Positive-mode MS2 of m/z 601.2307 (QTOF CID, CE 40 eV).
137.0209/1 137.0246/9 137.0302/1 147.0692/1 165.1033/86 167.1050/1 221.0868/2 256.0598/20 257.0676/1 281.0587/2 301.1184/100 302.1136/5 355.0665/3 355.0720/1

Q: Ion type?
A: [2M+H]+
Q: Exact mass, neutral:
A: 300.1110
Q: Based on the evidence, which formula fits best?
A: C16H16N2O4
Q: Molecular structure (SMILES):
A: CCNC(=O)c1cccc(NC(=O)c2c(O)cccc2O)c1
